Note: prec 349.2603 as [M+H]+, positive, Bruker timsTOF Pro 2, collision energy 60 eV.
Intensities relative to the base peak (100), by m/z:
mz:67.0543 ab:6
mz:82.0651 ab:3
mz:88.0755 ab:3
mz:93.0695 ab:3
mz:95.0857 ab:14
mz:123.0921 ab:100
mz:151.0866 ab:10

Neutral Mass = 348.2525
Precursor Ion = C19H33N4O2+
Fragments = 151.0866 C8H11N2O+; 123.0921 C7H11N2+; 95.0857 C7H11+
Formula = C19H32N4O2
Rdbe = 6
Groups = amide; tertiary amine; morpholine; pyrazole
Name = N-{[1-(morpholin-4-yl)cyclohexyl]methyl}-2-(1,3,5-trimethyl-1H-pyrazol-4-yl)acetamide
Smiles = Cc1nn(C)c(C)c1CC(=O)NCC1(N2CCOCC2)CCCCC1
